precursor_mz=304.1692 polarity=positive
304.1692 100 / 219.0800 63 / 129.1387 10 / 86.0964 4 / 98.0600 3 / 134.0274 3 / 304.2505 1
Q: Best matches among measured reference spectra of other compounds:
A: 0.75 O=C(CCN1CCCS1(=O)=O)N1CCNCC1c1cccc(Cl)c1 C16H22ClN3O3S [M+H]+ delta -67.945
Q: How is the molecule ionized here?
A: [M+H]+
Q: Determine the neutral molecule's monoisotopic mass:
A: 303.1617
Q: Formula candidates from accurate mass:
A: C13H22F5NO (-0.8 ppm), C13H25N3O3S (+0.9 ppm), C16H21F4N (+3.0 ppm), C8H20F3N7O2 (-3.7 ppm); 9 CHNOPSFCl formulas within 5 ppm
Q: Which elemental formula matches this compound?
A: C13H25N3O3S
Q: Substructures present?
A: amide, tertiary amine, sulfonamide, piperazine
Q: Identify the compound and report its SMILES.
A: CN1CCN(C(=O)CCN2CCCS2(=O)=O)C(C)(C)C1
Q: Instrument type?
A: Orbitrap ID-X
Q: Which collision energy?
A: 20% (normalized)
